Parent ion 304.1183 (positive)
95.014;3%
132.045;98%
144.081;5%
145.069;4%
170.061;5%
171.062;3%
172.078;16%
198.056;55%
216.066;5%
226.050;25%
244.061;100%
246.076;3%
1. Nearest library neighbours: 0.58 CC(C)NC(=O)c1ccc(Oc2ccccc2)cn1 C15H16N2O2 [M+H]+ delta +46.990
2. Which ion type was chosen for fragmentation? [M+H]+
3. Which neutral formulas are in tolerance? C16H17NO5 (+1.2 ppm), C17H13N5O (-3.3 ppm), C14H22FNOS2 (-5.5 ppm), C9H14FN7O4 (+6.2 ppm), C14H16F3NO3 (+9.2 ppm); 38 CHNOPSFCl formulas within 10 ppm
4. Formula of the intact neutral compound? C16H17NO5
5. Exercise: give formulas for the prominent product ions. 244.061 C13H10NO4+; 226.050 C13H8NO3+; 198.056 C12H8NO2+; 172.078 C11H10NO+; 132.045 C8H6NO+
6. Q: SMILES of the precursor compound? CC(C)OCc1cccc(NC(=O)c2cc(C(=O)O)co2)c1
7. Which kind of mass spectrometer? Bruker timsTOF Pro 2
8. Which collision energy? 20 eV
9. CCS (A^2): 182.0
